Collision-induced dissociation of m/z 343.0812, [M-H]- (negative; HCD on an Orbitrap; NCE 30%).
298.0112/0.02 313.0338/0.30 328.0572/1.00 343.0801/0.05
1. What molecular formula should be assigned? C18H16O7
2. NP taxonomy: Shikimates and Phenylpropanoids > Flavonoids > Flavones
3. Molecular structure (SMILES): COc1ccc(-c2cc(=O)c3c(O)c(OC)c(OC)cc3o2)cc1O
4. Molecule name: Eupatorin
5. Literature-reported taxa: Salvia plebeia, Orthosiphon grandiflorus, Orthosiphon aristatus, Merrillia caloxylon and 55 more
